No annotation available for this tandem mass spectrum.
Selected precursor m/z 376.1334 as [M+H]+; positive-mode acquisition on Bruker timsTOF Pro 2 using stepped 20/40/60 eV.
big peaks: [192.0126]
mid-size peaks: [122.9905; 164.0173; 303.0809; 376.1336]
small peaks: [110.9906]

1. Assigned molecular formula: C18H21N3O4S
2. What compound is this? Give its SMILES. Cc1sc(-c2ccco2)nc1C(=O)N1C(C(=O)N(C)C)CC2OCCC21
